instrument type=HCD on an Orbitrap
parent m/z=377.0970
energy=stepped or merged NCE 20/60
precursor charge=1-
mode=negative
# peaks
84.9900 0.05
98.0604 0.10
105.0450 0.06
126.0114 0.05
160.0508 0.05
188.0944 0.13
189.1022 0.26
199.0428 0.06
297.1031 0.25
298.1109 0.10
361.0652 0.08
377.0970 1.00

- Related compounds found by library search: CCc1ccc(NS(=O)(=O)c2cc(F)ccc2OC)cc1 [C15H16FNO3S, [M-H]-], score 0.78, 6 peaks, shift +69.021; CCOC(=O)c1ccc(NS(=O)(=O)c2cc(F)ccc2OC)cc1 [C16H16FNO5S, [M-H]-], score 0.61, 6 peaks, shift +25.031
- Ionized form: [M-H]-
- So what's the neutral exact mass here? 378.1050
- Formula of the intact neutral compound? C18H19FN2O4S
- Which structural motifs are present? lactam; methoxy; aniline nitrogen; sulfonamide; benzene ring; aryl fluoride
- Structure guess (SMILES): c1cc(NS(=O)(=O)c2cc(F)ccc2OC)ccc1N1CCCCC1=O
